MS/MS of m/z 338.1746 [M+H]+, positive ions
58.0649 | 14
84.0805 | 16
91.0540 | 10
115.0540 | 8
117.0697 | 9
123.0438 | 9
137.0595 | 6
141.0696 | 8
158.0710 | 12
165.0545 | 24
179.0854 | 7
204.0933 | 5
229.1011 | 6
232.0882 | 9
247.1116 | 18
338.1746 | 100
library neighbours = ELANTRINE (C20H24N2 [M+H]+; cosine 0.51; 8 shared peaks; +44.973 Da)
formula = C21H23NO3
fragments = 247.1116 C18H15O+; 165.0545 C9H9O3+; 91.0540 C7H7+; 84.0805 C5H10N+; 58.0649 C3H8N+
smiles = C1Oc2ccc(CC(=O)O)cc2C(=CCCN(C)C)c2ccccc21
name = Olopatadine
instrument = Orbitrap ID-X
collision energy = NCE 20/45/60 merged
